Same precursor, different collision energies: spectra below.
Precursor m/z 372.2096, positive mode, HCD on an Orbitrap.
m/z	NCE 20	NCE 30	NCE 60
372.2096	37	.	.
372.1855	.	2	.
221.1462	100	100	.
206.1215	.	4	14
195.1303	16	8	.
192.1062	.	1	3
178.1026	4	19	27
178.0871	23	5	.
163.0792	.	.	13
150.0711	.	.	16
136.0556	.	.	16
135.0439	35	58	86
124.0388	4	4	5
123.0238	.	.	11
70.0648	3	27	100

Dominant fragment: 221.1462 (C13H18FN2+) at low energy, 70.0648 (C4H8N+) at high energy.
ADDUCT	[M+H]+
FRAGMENTS	221.1462 C13H18FN2+; 206.1215 C12H15FN2+; 195.1303 C11H16FN2+; 178.1026 C11H13FN+; 178.0871 C10H12NO2+; 163.0792 C10H10FN+; 150.0711 C9H9FN+; 136.0556 C8H7FN+
FORMULA	C21H26FN3O2
SMILES	COc1ccccc1C(=O)NC(C)c1cc(F)ccc1N1CCN(C)CC1
NAME	N-{1-[5-fluoro-2-(4-methylpiperazin-1-yl)phenyl]ethyl}-2-methoxybenzamide
